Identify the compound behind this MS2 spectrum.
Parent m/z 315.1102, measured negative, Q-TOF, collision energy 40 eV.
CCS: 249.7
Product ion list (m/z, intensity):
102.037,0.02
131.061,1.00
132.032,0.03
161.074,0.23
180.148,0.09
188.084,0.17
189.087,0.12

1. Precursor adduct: [M-H]-
2. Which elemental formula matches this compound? C15H16N4O4
3. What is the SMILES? Cn1nc(C(=O)N2CCN(C(=O)C(=O)O)CC2)c2ccccc21
